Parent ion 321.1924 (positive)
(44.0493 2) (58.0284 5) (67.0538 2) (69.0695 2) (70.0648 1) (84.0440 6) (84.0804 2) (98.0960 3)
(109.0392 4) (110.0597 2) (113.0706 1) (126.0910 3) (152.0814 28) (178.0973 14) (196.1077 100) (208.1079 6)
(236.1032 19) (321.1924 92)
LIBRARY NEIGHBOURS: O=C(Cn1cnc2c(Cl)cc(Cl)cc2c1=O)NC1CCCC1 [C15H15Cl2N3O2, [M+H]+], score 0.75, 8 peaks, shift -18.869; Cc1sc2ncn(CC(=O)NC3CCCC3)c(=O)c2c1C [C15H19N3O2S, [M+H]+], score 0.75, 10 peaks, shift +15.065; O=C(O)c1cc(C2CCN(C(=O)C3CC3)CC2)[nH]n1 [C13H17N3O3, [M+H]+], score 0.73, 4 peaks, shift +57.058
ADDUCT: [M+H]+
NEUTRAL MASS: 320.1848
CANDIDATE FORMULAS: C16H24N4O3 (+0.9 ppm), C9H24N10OS (-1.3 ppm), C11H25ClN8O (+3.6 ppm), C15H29ClN2O3 (-4.8 ppm); 10 CHNOPSFCl formulas within 5 ppm
FORMULA: C16H24N4O3
PRECURSOR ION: C16H25N4O3+
SMILES: Cc1cc(=O)n(CC(=O)NC2CCCC2)c(N2CCOCC2)n1
INSTRUMENT: Orbitrap ID-X
COLLISION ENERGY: stepped or merged NCE 20/45/60
